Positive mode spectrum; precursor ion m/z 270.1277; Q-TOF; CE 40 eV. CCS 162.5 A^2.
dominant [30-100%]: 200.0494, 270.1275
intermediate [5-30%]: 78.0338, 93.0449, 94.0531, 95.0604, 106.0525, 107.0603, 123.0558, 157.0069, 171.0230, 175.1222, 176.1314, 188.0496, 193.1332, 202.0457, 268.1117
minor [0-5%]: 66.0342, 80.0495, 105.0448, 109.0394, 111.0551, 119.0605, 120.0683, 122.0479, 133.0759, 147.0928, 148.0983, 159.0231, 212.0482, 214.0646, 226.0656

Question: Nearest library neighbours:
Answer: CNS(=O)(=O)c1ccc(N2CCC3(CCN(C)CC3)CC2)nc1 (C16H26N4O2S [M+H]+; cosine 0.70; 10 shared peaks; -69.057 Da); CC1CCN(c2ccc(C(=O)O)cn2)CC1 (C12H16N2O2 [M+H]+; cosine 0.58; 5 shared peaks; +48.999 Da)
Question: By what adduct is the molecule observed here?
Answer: [M+H]+
Question: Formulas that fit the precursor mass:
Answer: C12H19N3O2S (+2.3 ppm), C11H21ClFNO3 (+3.8 ppm), C10H24NO3PS (-3.8 ppm); 18 CHNOPSFCl formulas within 10 ppm
Question: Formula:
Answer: C12H19N3O2S
Question: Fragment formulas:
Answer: 200.0494 C7H10N3O2S+; 188.0496 C6H10N3O2S+; 176.1314 C11H16N2+; 157.0069 C5H5N2O2S+; 106.0525 C6H6N2+
Question: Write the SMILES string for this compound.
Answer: CNS(=O)(=O)c1ccc(N2CCCCCC2)nc1
